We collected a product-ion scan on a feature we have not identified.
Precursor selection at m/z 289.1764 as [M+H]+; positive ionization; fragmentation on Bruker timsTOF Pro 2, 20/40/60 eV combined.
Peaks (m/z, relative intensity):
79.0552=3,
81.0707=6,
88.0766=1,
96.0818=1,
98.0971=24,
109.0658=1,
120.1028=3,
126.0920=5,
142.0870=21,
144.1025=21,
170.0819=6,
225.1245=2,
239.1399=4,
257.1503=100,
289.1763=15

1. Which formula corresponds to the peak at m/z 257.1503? C12H21N2O4+
2. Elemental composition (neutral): C13H24N2O5
3. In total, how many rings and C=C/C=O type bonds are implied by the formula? 3
4. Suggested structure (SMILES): COCC(COC)NC(=O)N1CC(C)CC(C(=O)O)C1
5. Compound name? 1-[(1,3-dimethoxypropan-2-yl)carbamoyl]-5-methylpiperidine-3-carboxylic acid
